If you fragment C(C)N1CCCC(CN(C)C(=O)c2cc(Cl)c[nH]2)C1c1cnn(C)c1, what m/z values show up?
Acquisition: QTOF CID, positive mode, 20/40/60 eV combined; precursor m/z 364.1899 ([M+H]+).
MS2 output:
(94.066 5) C6H8N+; (95.061 45) C5H7N2+; (108.081 6) C7H10N+; (110.097 3) C7H12N+; (114.011 3); (124.113 7) C8H14N+; (127.990 16) C5H3ClNO+; (135.092 37) C8H11N2+; (149.108 8) C9H13N2+; (161.108 5) C10H13N2+; (171.033 5) C7H8ClN2O+; (192.150 12) C11H18N3+; (194.166 4) C11H20N3+; (206.166 100) C12H20N3+; (346.180 4) C18H25ClN5+; (364.190 42) C18H27ClN5O+
CCS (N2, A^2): 188.0
